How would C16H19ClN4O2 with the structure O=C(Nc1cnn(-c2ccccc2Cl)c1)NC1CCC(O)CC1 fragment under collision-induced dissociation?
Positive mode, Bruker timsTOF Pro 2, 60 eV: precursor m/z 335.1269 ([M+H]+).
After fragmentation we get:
132.069:100 138.011:66 165.022:60 130.053:48 131.061:47 157.063:37 185.059:35 111.000:34 156.056:26 220.028:25 150.011:24 129.045:23
